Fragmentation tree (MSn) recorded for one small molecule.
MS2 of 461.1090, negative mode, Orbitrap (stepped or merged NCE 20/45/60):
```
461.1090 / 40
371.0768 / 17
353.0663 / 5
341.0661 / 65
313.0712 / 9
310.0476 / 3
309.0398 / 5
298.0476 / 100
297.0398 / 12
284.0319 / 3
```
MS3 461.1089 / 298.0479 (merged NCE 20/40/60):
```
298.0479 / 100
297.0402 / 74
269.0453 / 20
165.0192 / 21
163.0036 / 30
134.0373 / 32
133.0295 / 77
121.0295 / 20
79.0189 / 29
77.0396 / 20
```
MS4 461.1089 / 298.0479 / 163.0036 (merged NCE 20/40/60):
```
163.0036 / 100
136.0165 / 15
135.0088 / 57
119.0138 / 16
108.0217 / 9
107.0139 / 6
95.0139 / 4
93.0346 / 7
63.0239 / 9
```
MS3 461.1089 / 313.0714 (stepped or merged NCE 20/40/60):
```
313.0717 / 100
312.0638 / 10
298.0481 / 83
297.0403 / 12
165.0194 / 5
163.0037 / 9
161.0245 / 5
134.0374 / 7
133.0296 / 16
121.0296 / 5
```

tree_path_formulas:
C22H21O11-, minus C6H11O5 gives C16H10O6-
C22H21O11-, minus C5H8O5 gives C17H13O6-
adduct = [M-H]-
formula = C22H22O11
class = Phenylpropanoids and polyketides / Flavonoids
np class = Shikimates and Phenylpropanoids / Flavonoids / Flavones
smiles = c1cc(O)c(OC)cc1-c1cc(=O)c2c(O)c(C3OC(CO)C(O)C(O)C3O)c(O)cc2o1
name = Isoscoparin
